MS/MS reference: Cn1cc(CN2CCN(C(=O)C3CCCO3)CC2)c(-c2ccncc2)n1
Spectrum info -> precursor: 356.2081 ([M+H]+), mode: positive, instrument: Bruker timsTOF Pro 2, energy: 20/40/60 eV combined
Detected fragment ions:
| m/z | rel. int. | ion |
|---|---|---|
| 104.0501 | 6 | C7H6N+ |
| 117.0574 | 4 |  |
| 118.0647 | 3 | C8H8N+ |
| 131.0604 | 7 | C8H7N2+ |
| 143.0665 | 4 |  |
| 144.0691 | 2 | C9H8N2+ |
| 145.0757 | 5 | C9H9N2+ |
| 155.0606 | 4 | C10H7N2+ |
| 156.0682 | 3 | C10H8N2+ |
| 157.0638 | 12 |  |
| 171.0797 | 5 |  |
| 172.0874 | 100 | C10H10N3+ |
| 356.2085 | 7 | C19H26N5O2+ |
Ion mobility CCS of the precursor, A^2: 187.7
